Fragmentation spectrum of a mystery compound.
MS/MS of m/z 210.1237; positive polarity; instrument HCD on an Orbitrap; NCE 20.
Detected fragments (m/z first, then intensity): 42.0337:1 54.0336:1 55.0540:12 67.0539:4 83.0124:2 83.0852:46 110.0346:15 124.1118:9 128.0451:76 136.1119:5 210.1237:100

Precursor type [M+H]+; M(neutral) = 210.1237 - 1.0073 = 209.1164 Da.
Formula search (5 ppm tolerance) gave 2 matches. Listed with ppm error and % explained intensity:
C10H15N3O2 0.0 ppm, 100%
C5H16ClN7 +4.1 ppm, 8%
C5H16ClN7 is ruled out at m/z 128.0451, a fragment that C10H15N3O2 explains as C4H6N3O2+.
Chosen: C10H15N3O2. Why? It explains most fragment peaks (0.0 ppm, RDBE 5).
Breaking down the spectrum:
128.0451 C4H6N3O2+, loss of C6H10
110.0346 C4H4N3O+, loss of C6H12O
83.0852 C6H11+, loss of C4H5N3O2
67.0539 C5H7+, loss of C5H9N3O2
55.0540 C4H7+, loss of C6H9N3O2
Cleavage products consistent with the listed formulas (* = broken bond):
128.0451 *n1nnc(C(=O)O)c1C
110.0346 *C(=O)c1nnn(*)c1C
83.0852 *CC1CCCC1
67.0539 *C1CCCC1
With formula C10H15N3O2, the structure that explains the spectrum is Cc1c(C(=O)O)nnn1CC1CCCC1.
Similar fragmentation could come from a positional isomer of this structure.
